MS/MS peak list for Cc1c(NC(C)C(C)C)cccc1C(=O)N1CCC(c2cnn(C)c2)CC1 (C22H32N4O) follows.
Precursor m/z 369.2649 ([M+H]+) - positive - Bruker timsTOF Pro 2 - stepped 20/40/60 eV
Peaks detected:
m/z (Th) | 79.055 | 95.061 | 106.066 | 134.061 | 149.108 | 164.083 | 176.144 | 192.114 | 204.139 | 299.188 | 369.266
I(rel) | 6 | 25 | 30 | 58 | 13 | 17 | 11 | 13 | 36 | 94 | 100
ion | - | C5H7N2+ | C7H8N+ | C8H8NO+ | C9H13N2+ | C8H10N3O+ | C12H18N+ | C10H14N3O+ | C13H18NO+ | C17H23N4O+ | C22H33N4O+
